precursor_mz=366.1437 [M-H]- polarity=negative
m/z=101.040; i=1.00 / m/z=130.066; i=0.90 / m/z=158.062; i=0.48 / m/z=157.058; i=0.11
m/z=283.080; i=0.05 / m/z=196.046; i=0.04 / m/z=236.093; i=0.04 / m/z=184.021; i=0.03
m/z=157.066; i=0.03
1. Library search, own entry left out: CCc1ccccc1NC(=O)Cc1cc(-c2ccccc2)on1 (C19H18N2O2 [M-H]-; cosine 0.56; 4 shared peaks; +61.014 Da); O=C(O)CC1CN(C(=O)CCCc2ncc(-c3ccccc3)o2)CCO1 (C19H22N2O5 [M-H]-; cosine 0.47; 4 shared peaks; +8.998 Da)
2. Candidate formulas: C18H20F3N3O2 (+0.6 ppm), C16H25N5OS2 (+2.5 ppm), C21H19F2N3O (+3.7 ppm); 74 CHNOPSFCl formulas within 10 ppm
3. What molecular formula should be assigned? C18H20F3N3O2
4. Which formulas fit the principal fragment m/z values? 130.066 C9H8N-
5. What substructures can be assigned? amide; tertiary amine; benzene ring; pyridine; piperidine; trifluoromethyl
6. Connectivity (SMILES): Cn1cc(C(=O)NC2CCCN(CC(F)(F)F)C2)c2ccccc2c1=O
7. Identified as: 2-methyl-1-oxo-N-[1-(2,2,2-trifluoroethyl)piperidin-3-yl]-1,2-dihydroisoquinoline-4-carboxamide
8. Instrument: Bruker timsTOF Pro 2
9. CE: 60 eV
10. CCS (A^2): 187.3
